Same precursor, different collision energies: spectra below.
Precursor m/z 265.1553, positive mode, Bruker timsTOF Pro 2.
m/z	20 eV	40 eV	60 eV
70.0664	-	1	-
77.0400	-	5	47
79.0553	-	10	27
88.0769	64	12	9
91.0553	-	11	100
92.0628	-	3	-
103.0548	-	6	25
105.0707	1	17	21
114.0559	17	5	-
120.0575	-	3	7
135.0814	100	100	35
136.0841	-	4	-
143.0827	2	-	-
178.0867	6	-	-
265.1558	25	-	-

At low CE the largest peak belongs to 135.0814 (C9H11O+); by high CE, 91.0553 (C7H7+) is largest.
Adduct: [M+H]+
Fragments: 135.0814 C9H11O+, 114.0559 C5H8NO2+, 105.0707 C8H9+, 103.0548 C8H7+, 91.0553 C7H7+, 88.0769 C4H10NO+, 79.0553 C6H7+, 77.0400 C6H5+
Formula: C14H20N2O3
Smiles: COc1cc(C)cc(CNC(=O)N2CCOCC2)c1
